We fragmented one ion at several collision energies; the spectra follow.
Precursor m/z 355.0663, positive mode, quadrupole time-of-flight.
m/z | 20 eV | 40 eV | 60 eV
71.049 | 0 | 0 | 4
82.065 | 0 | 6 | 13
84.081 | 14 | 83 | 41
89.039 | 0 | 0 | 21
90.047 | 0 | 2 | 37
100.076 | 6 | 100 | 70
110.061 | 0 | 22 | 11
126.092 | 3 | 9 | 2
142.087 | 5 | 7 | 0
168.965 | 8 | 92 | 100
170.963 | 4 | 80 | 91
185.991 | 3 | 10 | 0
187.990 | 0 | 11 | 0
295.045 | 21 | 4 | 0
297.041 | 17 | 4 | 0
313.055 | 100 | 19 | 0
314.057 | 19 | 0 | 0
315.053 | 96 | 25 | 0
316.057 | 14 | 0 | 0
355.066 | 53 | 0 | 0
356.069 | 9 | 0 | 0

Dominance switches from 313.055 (C13H18BrN2O2+) to 168.965 (C7H6Br+) across the collision energy range.
{"adduct": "[M+H]+", "fragments": "313.055 C13H18BrN2O2+, 295.045 C13H16BrN2O+, 168.965 C7H6Br+, 110.061 C6H8NO+, 100.076 C5H10NO+, 90.047 C7H6+, 89.039 C7H5+, 84.081 C5H10N+", "formula": "C15H19BrN2O3", "smiles": "Brc1cccc(CNC(=O)C2(O)CCCN(C(C)=O)C2)c1", "name": "1-acetyl-N-[(3-bromophenyl)methyl]-3-hydroxypiperidine-3-carboxamide"}
